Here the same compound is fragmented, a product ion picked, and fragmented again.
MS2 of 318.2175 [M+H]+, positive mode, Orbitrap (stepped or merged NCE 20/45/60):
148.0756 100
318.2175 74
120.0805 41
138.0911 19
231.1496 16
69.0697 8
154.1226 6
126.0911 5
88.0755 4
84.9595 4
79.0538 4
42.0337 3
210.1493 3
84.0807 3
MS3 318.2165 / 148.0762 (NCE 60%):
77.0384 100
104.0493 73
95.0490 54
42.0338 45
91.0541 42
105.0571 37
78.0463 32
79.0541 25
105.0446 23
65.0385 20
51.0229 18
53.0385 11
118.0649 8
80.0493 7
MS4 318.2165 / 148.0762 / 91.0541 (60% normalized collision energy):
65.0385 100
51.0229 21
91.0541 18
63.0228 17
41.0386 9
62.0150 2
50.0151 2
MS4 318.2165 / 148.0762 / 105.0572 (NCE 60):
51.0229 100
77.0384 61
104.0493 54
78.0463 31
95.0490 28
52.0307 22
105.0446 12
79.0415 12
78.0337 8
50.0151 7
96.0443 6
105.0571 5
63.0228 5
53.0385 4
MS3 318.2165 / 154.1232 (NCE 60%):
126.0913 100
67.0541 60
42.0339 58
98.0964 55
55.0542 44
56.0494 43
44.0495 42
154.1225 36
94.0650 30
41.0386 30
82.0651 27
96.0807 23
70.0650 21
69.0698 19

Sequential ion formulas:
C18H28N3O2+, minus C9H18N2O gives C9H10NO+, minus C2H3NO gives C7H7+
C18H28N3O2+, minus C9H18N2O gives C9H10NO+, minus C2H3O gives C7H7N+
C18H28N3O2+, minus C9H12N2O gives C9H16NO+
FORMULA: C18H27N3O2
SMILES: CN(C)c1cccc(C(=O)NCC2(N3CCOCC3)CCC2)c1
